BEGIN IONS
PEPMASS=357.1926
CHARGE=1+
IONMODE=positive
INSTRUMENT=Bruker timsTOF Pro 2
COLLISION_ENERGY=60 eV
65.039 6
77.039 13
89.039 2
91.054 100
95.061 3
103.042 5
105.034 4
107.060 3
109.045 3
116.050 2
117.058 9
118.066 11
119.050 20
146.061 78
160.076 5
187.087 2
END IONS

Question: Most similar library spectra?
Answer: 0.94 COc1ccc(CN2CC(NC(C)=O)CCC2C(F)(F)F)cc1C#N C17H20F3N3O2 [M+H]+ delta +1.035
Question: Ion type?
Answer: [M+H]+
Question: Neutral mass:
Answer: 356.1848
Question: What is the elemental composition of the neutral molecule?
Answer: C19H24N4O3
Question: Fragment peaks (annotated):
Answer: 160.076 C10H10NO+, 146.061 C9H8NO+, 119.050 C8H7O+, 118.066 C8H8N+, 117.058 C8H7N+, 103.042 C7H5N+, 91.054 C7H7+, 77.039 C6H5+
Question: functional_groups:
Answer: methoxy, secondary amine, nitrile, benzene ring, pyrazole
Question: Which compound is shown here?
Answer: 2-methoxy-5-({[(2R,3S)-2-[1-(2-methoxyethyl)-1H-pyrazol-4-yl]oxolan-3-yl]amino}methyl)benzonitrile
Question: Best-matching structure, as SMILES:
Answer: COCCn1cc(C2OCCC2NCc2ccc(OC)c(C#N)c2)cn1
